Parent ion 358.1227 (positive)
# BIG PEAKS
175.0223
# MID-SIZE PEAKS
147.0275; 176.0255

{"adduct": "[M+H]+", "formula": "C18H19N3O3S", "precursor_ion": "C18H20N3O3S+", "smiles": "c1(C(=O)N2CC(OC)CC2c2nnc(C)o2)sc2ccccc2c1C", "instrument": "Bruker timsTOF Pro 2", "collision_energy": "40 eV", "ccs": "184.2"}
